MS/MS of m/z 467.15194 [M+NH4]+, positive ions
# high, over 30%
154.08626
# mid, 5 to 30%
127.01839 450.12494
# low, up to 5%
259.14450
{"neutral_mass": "449.1176", "candidate_formulas": "C13H26Cl2FN7O3S (+0.5 ppm), C21H24ClN3O4S (+1.1 ppm), C12H24ClF4N3O8 (-1.5 ppm), C20H26Cl2FNO5 (+2.0 ppm), C10H22F6N7O2PS (-3.6 ppm); 141 CHNOPSFCl formulas within 5 ppm", "formula": "C21H24ClN3O4S", "fragments": "450.12494 C21H25ClN3O4S+, 154.08626 C8H12NO2+, 127.01839 C9H3O+", "smiles": "CCC1CC(C(=O)Nc2ccc(C)c(S(=O)(=O)Nc3ccc(Cl)cc3)c2)CC(=O)N1", "instrument": "Orbitrap ID-X", "collision_energy": "NCE 20"}
